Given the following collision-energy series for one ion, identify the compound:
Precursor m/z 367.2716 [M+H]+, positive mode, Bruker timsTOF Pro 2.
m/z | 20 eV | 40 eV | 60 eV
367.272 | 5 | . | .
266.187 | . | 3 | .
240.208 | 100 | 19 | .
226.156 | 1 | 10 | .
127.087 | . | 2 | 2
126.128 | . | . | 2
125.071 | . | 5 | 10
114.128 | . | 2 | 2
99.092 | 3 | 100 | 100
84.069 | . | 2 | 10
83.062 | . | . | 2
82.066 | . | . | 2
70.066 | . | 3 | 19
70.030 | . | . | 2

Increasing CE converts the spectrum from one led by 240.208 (C13H26N3O+) to one led by 99.092 (C5H11N2+).
Q: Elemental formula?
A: C19H34N4O3
Q: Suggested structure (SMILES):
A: CC1CC(C)CN(C(=O)CN2CCN(C(=O)NC3CCCOC3)CC2)C1
